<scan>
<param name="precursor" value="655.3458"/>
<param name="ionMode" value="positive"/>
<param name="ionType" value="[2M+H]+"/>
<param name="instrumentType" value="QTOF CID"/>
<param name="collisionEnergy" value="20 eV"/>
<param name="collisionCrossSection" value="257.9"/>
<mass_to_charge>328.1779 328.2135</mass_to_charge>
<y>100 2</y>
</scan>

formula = C17H21N5O2
fragments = 328.1779 C17H22N5O2+
